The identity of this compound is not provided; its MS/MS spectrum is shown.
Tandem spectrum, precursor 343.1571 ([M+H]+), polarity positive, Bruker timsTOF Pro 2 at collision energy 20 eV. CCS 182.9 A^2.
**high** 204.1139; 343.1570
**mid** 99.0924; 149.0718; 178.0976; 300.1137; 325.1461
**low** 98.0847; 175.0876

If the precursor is [M+H]+, then M = 343.1571 - 1.0073 = 342.1498 Da.
Elemental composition C18H19FN4O2 (+1.8 ppm, RDBE 11), picked from 56 formulas within 10 ppm.
Given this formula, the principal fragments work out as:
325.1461 C18H18FN4O+, loss of water (H2O)
300.1137 C16H15FN3O2+, loss of C2H5N
178.0976 C9H12N3O+, loss of C9H8FNO
99.0924 C5H11N2+, loss of C13H9FN2O2
Substructure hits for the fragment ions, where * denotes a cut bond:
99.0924 *CN1CCN(*)CC1
So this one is N-(4-fluorophenyl)-2-[4-(pyridine-2-carbonyl)piperazin-1-yl]acetamide, C18H19FN4O2, with SMILES O=C(CN1CCN(C(=O)c2ccccn2)CC1)Nc1ccc(F)cc1.
